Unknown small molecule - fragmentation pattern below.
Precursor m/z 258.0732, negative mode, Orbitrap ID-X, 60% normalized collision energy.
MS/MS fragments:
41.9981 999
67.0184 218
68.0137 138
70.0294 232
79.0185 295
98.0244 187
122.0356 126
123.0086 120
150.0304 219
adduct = [M-H]-
formula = C9H13N3O6
smiles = NC(=O)c1n[nH]c(C2OC(CO)C(O)C2O)c1O
name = Pyrazofurin
